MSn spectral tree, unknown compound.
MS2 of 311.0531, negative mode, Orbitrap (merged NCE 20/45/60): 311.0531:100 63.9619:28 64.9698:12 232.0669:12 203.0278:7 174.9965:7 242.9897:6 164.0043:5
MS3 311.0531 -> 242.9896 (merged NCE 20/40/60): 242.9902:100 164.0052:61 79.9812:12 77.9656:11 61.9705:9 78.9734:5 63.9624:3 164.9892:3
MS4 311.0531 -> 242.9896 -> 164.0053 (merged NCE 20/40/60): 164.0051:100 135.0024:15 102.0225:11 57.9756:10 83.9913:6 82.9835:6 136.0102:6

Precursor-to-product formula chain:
C13H15N2O3S2- -(C5H8)-> C8H7N2O3S2-
Q: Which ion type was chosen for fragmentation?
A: [M-H]-
Q: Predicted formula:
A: C13H16N2O3S2
Q: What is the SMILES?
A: Cn1c(=O)sc2cc(S(=O)(=O)NC3CCCC3)ccc21
Q: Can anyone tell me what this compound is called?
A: N-cyclopentyl-3-methyl-2-oxo-2,3-dihydro-1,3-benzothiazole-6-sulfonamide
